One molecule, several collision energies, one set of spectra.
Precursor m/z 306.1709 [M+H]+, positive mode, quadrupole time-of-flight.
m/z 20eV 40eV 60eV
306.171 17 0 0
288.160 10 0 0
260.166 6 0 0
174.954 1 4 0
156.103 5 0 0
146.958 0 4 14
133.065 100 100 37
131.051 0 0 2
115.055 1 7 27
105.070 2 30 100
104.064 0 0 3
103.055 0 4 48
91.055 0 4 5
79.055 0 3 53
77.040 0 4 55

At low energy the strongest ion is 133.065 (C9H9O+), but at high energy 105.070 (C8H9+) outgrows it.
{"fragments": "288.160 C17H22NO3+; 133.065 C9H9O+; 115.055 C9H7+; 105.070 C8H9+; 103.055 C8H7+; 79.055 C6H7+; 77.040 C6H5+", "formula": "C17H23NO4", "smiles": "CCc1ccccc1C(=O)N1CCCC(COC)(C(=O)O)C1"}
